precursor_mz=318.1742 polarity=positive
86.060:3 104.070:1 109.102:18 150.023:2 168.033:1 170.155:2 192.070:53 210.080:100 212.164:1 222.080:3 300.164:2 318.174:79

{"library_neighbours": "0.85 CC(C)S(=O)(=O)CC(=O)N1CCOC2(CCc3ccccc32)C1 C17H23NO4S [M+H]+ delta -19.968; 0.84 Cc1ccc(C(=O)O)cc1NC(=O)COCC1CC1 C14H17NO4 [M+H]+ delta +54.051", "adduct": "[M+H]+", "formula": "C15H27NO4S", "precursor_ion": "C15H28NO4S+", "rdbe": "3", "groups": "amide, sulfone, morpholine", "smiles": "CC(C)S(=O)(=O)CC(=O)N1CCOC2(CCCCCC2)C1", "instrument": "Bruker timsTOF Pro 2", "collision_energy": "20 eV", "ccs": "173.6"}
